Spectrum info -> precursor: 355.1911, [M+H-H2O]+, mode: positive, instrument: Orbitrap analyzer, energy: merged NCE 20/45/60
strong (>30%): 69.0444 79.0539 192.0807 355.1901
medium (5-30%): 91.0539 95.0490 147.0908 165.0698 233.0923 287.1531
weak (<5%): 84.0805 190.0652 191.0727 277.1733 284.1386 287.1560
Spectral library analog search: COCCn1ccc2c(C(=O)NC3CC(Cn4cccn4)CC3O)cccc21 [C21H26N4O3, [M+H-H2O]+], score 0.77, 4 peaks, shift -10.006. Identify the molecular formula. C23H24N4O. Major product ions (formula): 287.1531 C20H19N2+; 192.0807 C14H10N+; 165.0698 C13H9+; 91.0539 C7H7+; 84.0805 C5H10N+; 79.0539 C6H7+; 69.0444 C3H5N2+. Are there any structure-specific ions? 91.0539 = benzyl/tropylium. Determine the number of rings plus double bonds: 14. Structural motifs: alcohol, secondary amine, nitrile, benzene ring, pyrazole. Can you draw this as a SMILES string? N#Cc1ccccc1-c1ccc(CNC2CC(Cn3cccn3)CC2O)cc1.
